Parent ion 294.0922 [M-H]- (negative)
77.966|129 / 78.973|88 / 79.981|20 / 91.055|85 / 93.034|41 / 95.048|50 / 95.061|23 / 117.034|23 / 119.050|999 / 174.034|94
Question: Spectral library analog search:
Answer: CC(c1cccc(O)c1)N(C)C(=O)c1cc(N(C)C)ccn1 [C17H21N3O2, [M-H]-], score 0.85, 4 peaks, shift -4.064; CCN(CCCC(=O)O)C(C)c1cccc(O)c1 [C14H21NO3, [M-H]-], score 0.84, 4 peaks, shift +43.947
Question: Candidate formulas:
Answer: C11H11F2N7O (+0.5 ppm), C13H17N3O3S (+1.4 ppm), C8H17F4N3O2S (+5.8 ppm), C10H19Cl2N5O (+9.5 ppm); 35 CHNOPSFCl formulas within 10 ppm
Question: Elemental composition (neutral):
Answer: C13H17N3O3S
Question: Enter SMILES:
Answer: Cc1nc(S(=O)(=O)NC(C)c2cccc(O)c2)cn1C
Question: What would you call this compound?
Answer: N-[(1R)-1-(3-hydroxyphenyl)ethyl]-1,2-dimethyl-1H-imidazole-4-sulfonamide
Question: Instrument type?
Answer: Bruker timsTOF Pro 2
Question: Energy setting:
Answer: 60 eV
Question: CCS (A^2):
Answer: 159.3
